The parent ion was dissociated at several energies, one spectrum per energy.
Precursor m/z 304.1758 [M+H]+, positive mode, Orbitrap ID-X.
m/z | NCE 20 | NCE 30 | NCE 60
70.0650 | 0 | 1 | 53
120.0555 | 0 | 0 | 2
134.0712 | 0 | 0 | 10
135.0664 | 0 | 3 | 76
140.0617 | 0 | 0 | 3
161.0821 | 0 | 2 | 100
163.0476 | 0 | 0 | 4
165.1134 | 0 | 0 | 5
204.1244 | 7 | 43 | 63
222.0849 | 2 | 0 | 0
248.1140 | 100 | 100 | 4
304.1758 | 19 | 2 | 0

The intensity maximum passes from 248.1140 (C11H14N5O2+) at low energy to 161.0821 (C8H9N4+) at high energy.
- Give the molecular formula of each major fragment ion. 248.1140 C11H14N5O2+; 204.1244 C10H14N5+; 161.0821 C8H9N4+; 135.0664 C6H7N4+; 70.0650 C4H8N+
- Formula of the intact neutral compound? C15H21N5O2
- Structure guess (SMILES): CC(C)(C)OC(=O)N1CCN(c2ncnc3cc[nH]c23)CC1
